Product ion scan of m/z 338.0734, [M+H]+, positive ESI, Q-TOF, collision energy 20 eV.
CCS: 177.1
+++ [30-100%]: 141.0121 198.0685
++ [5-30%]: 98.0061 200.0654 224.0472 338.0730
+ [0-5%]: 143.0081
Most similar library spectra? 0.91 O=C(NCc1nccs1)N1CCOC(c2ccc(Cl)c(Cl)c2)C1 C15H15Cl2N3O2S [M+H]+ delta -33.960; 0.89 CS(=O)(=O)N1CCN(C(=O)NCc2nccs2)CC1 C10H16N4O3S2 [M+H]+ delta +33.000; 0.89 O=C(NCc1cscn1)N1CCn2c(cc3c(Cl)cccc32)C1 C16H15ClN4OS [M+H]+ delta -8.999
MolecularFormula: C15H16ClN3O2S
Contained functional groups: urea; benzene ring; morpholine; thiazole; aryl chloride
Proposed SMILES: O=C(NCc1nccs1)N1CCOC(c2ccccc2Cl)C1
